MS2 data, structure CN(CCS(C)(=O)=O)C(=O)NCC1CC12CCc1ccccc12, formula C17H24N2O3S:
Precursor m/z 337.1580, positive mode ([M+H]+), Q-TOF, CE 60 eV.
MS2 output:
Dominant: m/z 95.017; 129.070; 128.062; 115.055
Intermediate: m/z 78.986; 142.078; 138.059; 127.055; 91.055; 141.071; 155.086; 107.017; 117.070
Minor: m/z 153.070
CCS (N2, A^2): 173.2
